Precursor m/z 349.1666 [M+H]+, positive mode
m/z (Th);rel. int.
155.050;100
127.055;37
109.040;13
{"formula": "C20H20N4O2", "smiles": "C1CN(C(=O)c2c[nH]c(C)n2)CCN1C(=O)c1cccc2ccccc12", "instrument": "Bruker timsTOF Pro 2", "collision_energy": "40 eV", "ccs": "183.6"}
